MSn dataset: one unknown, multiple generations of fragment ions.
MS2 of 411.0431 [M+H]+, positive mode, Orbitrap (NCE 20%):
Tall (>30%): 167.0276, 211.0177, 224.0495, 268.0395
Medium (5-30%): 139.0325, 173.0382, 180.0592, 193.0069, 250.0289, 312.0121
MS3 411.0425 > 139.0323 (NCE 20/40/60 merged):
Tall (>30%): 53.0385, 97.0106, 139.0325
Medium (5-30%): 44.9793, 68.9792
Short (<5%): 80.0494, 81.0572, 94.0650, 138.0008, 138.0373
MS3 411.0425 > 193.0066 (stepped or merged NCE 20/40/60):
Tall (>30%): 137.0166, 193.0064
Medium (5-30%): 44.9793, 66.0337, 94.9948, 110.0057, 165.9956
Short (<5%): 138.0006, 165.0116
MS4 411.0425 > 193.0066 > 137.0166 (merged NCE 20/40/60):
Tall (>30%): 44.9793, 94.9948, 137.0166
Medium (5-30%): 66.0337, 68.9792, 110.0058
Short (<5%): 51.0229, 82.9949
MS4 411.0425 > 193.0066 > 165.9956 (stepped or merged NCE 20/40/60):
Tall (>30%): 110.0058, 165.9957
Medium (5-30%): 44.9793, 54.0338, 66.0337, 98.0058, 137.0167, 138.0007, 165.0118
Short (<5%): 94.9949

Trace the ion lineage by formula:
C15H15N4O6S2+ -(C9H8N2O6S)-> C6H7N2S+
C15H15N4O6S2+ -(C7H10N2O4S)-> C8H5N2O2S+ -(C2O2)-> C6H5N2S+
C15H15N4O6S2+ -(C7H10N2O4S)-> C8H5N2O2S+ -(CHN)-> C7H4NO2S+
{"formula": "C15H14N4O6S2", "class": "Beta lactams", "smiles": "Nc1nc(C(=CCC(=O)O)C(=O)NC2C(=O)N3C(C(=O)O)=CCSC23)cs1", "name": "ceftibuten"}
